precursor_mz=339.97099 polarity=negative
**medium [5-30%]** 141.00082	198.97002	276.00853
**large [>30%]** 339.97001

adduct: [M-H]-
formula: C13H9Cl2N3O2S
precursor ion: C13H8Cl2N3O2S-
fragments: 198.97002 C7H3Cl2N3-; 141.00082 C6H5O2S-
rdbe: 10
smiles: O=S(=O)(Nc1nc2cc(Cl)c(Cl)cc2[nH]1)c1ccccc1
instrument: Orbitrap ID-X
collision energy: NCE 20
